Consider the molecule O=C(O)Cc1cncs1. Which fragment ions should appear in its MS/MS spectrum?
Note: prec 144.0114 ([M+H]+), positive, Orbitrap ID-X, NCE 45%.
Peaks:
#m/z	INTENSITY	Ion
70.995	6
72.002	9
73.010	2
98.006	20	C4H4NS+
99.013	100	C4H5NS+
100.021	3	C4H6NS+
126.000	9	C5H4NOS+
144.011	19	C5H6NO2S+
